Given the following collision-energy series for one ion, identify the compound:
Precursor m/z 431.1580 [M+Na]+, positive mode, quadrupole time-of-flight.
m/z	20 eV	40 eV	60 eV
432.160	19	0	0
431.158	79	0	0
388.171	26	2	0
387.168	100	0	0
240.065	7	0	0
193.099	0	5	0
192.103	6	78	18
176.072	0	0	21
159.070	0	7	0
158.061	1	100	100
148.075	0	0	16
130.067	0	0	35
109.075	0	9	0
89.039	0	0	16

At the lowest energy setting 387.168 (C22H24N2NaO3+) is the base peak; at the highest, 158.061 (C10H8NO+) is.
FORMULA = C23H24N2O5
SMILES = COc1cc2c(cc1OC)C(CC(=O)O)N(C(=O)c1cc3ccccc3n1C)CC2
